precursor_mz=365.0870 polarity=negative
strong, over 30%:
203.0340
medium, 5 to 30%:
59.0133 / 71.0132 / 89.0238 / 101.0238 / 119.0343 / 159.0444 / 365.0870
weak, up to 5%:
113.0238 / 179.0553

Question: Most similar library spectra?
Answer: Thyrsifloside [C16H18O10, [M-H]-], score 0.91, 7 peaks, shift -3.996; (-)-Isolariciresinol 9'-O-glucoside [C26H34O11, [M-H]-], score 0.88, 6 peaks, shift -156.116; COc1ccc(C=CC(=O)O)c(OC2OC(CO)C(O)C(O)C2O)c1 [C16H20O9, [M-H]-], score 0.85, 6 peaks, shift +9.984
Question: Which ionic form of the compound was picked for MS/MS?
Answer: [M-H]-
Question: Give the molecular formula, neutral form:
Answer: C17H18O9
Question: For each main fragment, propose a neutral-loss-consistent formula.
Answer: 203.0340 C11H7O4-; 119.0343 C4H7O4-; 101.0238 C4H5O3-; 89.0238 C3H5O3-; 59.0133 C2H3O2-
Question: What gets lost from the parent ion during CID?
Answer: C6H10O5 (an anhydrohexose) to 203.0340
Question: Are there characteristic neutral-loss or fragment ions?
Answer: 113.0238 = hexuronic-acid or hexose ring fragment; 59.0133 = acetate or sugar cross-ring ion
Question: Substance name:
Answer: Isopsoralenoside
Question: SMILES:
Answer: OC1C(CO)OC(Oc2c(C=CC(=O)O)ccc3occc23)C(O)C1O
Question: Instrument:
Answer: Orbitrap ID-X
Question: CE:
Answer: NCE 15
